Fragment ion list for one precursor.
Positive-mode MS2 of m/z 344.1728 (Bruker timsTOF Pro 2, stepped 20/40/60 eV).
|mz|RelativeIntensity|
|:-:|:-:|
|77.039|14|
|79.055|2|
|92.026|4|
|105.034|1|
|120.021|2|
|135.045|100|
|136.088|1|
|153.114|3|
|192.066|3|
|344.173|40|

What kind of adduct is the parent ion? [M+H]+. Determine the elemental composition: C17H21N5O3. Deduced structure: COc1ccccc1C(=O)NCC(=O)NC1CCc2nnc(C)n2C1.
